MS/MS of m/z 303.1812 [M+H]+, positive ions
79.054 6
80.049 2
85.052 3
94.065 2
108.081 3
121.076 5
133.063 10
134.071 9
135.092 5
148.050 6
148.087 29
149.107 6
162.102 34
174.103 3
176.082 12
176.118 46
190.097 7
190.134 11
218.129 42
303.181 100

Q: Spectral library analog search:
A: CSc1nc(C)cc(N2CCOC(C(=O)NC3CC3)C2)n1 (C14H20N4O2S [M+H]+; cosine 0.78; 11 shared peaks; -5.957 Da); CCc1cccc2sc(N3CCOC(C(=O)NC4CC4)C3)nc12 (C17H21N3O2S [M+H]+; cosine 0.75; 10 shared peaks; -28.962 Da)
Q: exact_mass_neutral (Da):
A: 302.1743
Q: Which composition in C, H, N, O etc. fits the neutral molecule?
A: C16H22N4O2
Q: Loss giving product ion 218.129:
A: C4H7NO
Q: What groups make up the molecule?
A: amide; morpholine; pyrimidine
Q: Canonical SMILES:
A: C1CN(c2ncnc3c2CCCC3)CC(C(=O)NC2CC2)O1
Q: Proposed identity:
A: N-cyclopropyl-4-(5,6,7,8-tetrahydroquinazolin-4-yl)morpholine-2-carboxamide
Q: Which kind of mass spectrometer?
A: Orbitrap ID-X, MSn scans merged into one pseudo-MS2
Q: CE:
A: NCE 20/40/60 merged
